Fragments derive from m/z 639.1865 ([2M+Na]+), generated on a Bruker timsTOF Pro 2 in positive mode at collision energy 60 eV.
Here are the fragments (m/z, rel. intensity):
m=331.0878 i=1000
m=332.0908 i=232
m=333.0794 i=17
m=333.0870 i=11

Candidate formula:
C18H16N2OS
Which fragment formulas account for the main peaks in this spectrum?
331.0878 C18H16N2NaOS+
